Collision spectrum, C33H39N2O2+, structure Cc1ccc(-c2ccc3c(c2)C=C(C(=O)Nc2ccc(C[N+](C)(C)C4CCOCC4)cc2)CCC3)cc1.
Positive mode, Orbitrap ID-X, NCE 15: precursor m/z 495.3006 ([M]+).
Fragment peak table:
130.1224, 33 "C7H16NO+"
261.1272, 86 "C19H17O+"
366.1847, 100 "C26H24NO+"
495.2987, 2 "C33H39N2O2+"
